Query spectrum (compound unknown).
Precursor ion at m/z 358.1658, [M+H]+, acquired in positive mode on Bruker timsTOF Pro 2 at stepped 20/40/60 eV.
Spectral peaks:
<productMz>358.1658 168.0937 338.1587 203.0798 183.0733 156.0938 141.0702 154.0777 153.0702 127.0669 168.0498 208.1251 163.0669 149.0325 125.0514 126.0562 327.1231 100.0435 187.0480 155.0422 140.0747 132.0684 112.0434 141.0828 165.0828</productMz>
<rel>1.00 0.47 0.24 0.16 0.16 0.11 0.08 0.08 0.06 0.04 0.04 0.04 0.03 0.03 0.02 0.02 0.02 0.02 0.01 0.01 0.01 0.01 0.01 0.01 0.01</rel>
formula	C16H19F4N5
smiles	CCc1ncnc(N(C)CC2CCc3nc(C(F)(F)F)cn3C2)c1F
